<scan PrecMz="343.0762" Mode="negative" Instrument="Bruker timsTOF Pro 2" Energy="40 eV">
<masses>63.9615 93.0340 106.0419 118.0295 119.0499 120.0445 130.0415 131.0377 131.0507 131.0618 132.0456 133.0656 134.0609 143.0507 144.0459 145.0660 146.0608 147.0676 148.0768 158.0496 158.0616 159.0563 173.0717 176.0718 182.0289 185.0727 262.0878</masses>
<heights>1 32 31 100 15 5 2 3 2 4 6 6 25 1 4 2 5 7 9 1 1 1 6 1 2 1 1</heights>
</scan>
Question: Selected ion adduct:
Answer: [M-H]-
Question: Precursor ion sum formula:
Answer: C17H15N2O4S-
Question: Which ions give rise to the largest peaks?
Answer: 148.0768 C9H10NO-, 134.0609 C8H8NO-, 133.0656 C9H9O-, 132.0456 C8H6NO-, 119.0499 C8H7O-, 118.0295 C7H4NO-, 106.0419 C7H6O-, 93.0340 C6H5O-
Question: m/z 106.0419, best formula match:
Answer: C7H6O-
Question: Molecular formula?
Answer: C17H16N2O4S
Question: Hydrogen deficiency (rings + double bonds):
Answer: 11
Question: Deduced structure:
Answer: O=S(=O)(Cc1noc2ccccc12)NC1COc2ccccc2C1
